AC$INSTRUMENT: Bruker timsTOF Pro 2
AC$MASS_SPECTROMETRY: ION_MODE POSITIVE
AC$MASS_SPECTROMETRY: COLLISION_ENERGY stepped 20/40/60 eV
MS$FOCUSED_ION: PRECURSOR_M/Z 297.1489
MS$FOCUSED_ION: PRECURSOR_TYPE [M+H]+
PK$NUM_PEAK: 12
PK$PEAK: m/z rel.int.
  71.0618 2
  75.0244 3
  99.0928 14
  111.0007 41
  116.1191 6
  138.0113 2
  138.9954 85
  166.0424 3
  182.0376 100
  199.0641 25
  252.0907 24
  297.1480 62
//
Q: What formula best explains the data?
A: C14H21ClN4O
Q: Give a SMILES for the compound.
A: CCNC(=NCCNC(=O)c1ccc(Cl)cc1)NCC
